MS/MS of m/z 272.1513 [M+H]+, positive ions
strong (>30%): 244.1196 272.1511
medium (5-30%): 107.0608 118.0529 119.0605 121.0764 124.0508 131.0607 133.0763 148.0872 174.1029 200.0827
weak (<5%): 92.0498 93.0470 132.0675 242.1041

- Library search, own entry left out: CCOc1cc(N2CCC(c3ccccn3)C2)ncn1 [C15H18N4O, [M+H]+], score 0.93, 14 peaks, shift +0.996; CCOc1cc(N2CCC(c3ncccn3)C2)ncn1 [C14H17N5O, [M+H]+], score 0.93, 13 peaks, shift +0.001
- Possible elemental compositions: C6H19ClFN9 (+1.6 ppm), C11H18FN5O2 (-1.6 ppm), C14H17N5O (+2.6 ppm), C13H21NO5 (+7.6 ppm), C11H21N5OS (-9.8 ppm); 14 CHNOPSFCl formulas within 10 ppm
- Formula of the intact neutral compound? C14H17N5O
- Which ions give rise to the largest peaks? 244.1196 C12H14N5O+, 133.0763 C8H9N2+, 121.0764 C7H9N2+
- So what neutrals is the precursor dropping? C2H4 (ethylene) to 244.1196
- Identify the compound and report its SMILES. CCOc1cc(N2CCC(c3cnccn3)C2)ncn1
- Identified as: 4-ethoxy-6-[3-(pyrazin-2-yl)pyrrolidin-1-yl]pyrimidine
- Which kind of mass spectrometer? Bruker timsTOF Pro 2
- Which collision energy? 20/40/60 eV combined
- Collision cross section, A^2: 165.8
